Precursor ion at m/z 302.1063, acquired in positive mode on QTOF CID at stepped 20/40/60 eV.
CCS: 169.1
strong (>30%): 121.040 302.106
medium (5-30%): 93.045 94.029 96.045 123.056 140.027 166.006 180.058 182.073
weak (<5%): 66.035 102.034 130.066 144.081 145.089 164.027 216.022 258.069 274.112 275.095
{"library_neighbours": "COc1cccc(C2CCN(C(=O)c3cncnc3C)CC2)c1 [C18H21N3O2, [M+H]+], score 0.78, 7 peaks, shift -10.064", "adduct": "[M+H]+", "neutral_mass": "301.0982", "formula": "C16H16ClN3O", "precursor_ion": "C16H17ClN3O+", "fragments": "182.073 C10H13ClN+; 123.056 C6H7N2O+; 121.040 C6H5N2O+", "rdbe": "10", "smiles": "Cc1ncncc1C(=O)N1CCCCc2ccc(Cl)cc21"}
